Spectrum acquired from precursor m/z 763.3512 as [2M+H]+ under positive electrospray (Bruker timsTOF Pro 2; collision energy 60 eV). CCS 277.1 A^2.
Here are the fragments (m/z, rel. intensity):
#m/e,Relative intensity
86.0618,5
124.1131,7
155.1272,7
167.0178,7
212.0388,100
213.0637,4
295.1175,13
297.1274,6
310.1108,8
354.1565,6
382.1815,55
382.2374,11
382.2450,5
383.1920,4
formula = C18H27N3O4S
smiles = Cc1cc(C(=O)N2CCC(N3CCOCC3)C2C)cc(S(N)(=O)=O)c1C
